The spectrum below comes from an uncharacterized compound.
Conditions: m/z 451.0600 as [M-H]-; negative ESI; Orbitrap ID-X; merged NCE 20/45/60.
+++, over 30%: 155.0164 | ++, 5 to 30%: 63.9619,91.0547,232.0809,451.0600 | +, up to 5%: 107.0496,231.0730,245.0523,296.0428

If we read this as [M-H]-, the neutral should be 451.0600 + 1.0073 = 452.0673 Da.
Elemental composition C20H18F2N2O4S2 (-0.7 ppm, RDBE 12), picked from 207 formulas within 5 ppm.
Fragment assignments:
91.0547 C7H7-, loss of C13H10F2N2O4S2
63.9619 O2S-, loss of C20H17F2N2O2S
Spectrum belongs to N,N'-(4,5-Difluoro-1,2-phenylene)bis(4-methylbenzenesulfonamide) (C20H18F2N2O4S2); structure given as Cc1ccc(S(=O)(=O)Nc2cc(F)c(F)cc2NS(=O)(=O)c2ccc(C)cc2)cc1.
